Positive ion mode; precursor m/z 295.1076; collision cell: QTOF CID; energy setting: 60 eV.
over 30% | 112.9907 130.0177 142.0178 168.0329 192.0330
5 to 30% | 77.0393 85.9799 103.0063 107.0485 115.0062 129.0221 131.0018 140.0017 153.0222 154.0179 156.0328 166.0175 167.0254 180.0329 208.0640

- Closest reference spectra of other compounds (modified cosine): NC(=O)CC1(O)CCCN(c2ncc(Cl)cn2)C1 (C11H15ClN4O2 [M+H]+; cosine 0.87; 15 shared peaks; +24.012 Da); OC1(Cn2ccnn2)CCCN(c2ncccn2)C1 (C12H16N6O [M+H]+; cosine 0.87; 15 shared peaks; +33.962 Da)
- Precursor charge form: [M+H]+
- Monoisotopic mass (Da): 294.0996
- Candidate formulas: C13H18F3O2P (+2.3 ppm), C12H15ClN6O (+2.5 ppm), C10H11FN8O2 (+4.8 ppm), C6H17ClF2N6O3 (-5.3 ppm), C7H15ClF4N6 (+6.9 ppm); 40 CHNOPSFCl formulas within 10 ppm
- Formula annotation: C12H15ClN6O
- What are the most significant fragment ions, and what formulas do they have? 192.0330 C9H7ClN3+; 142.0178 C5H5ClN3+; 112.9907 C4H2ClN2+
- Predicted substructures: alcohol; piperidine; pyrimidine; aryl chloride
- SMILES: OC1(Cn2ccnn2)CCCN(c2ncc(Cl)cn2)C1
